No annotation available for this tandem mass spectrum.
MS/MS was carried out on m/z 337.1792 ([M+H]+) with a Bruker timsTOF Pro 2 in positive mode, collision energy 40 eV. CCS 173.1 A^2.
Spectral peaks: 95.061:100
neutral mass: 336.1710
precursor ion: C15H22FN6O2+
fragments: 95.061 C5H7N2+
formula: C15H21FN6O2
rdbe: 8
groups: amide; tertiary amine; pyrrolidine; pyrazole
smiles: Cc1nc(C(=O)N(C)CC2CC(F)CN2Cc2ccnn2C)no1
